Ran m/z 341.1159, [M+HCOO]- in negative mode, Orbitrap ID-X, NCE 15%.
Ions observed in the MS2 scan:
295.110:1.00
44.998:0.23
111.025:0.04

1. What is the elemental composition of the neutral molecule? C14H17FN2O4
2. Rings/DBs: 7
3. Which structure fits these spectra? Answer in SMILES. C1CN(C(=O)COc2ccccc2F)CCC1(O)C(N)=O
